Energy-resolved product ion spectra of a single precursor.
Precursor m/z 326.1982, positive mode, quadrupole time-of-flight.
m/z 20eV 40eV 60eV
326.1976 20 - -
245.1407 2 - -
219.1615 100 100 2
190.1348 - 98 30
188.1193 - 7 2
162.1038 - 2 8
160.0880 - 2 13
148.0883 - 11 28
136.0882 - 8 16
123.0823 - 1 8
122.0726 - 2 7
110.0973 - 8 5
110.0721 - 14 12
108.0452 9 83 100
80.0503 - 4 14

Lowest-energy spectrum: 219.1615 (C12H19N4+) on top. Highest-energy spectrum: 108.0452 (C6H6NO+) on top.
adduct	[M+H]+
formula	C18H23N5O
smiles	Cc1c[nH]cc1C(=O)N1CC(c2nc(C3CC3)n[nH]2)C(C2CC2)C1
